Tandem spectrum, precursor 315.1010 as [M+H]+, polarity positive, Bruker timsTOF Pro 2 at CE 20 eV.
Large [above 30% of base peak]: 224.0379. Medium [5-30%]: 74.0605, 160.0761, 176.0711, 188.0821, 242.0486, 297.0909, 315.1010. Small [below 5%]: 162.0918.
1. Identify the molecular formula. C13H18N2O5S
2. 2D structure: O=C1CCCN1c1ccc(S(=O)(=O)NC(CO)CO)cc1
